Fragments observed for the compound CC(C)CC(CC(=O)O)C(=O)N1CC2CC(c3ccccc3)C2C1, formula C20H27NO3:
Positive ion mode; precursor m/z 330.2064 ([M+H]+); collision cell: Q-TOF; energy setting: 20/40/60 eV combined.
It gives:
ms2:
- [330.2069, 10, "C20H28NO3+"]
- [312.1967, 100, "C20H26NO2+"]
- [284.2011, 4, "C19H26NO+"]
- [180.1387, 2, "C11H18NO+"]
- [174.1281, 7, "C12H16N+"]
- [157.1017, 21, "C12H13+"]
- [155.0856, 3, "C12H11+"]
- [142.0778, 9, "C11H10+"]
- [141.0700, 3, "C11H9+"]
- [131.0850, 3, "C10H11+"]
- [129.0702, 37, "C10H9+"]
- [128.0614, 10, "C10H8+"]
- [127.0544, 3, "C10H7+"]
- [117.0701, 13, "C9H9+"]
- [115.0546, 16, "C9H7+"]
- [96.0444, 2, "C5H6NO+"]
- [91.0546, 38, "C7H7+"]
- [79.0544, 3, "C6H7+"]
- [77.0390, 3, "C6H5+"]
Collision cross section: 180.6
